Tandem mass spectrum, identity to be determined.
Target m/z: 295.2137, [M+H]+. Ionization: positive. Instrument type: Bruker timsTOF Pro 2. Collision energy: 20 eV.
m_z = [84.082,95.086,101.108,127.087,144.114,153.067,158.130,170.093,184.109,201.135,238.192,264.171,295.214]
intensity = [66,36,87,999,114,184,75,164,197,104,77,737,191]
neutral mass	294.2056
fragments	264.171 C14H22N3O2+, 184.109 C8H14N3O2+, 170.093 C7H12N3O2+, 153.067 C7H9N2O2+, 127.087 C6H11N2O+
formula	C15H26N4O2
smiles	CNC(=O)NC1CCN(C(=O)NCC2=CCCCC2)CC1
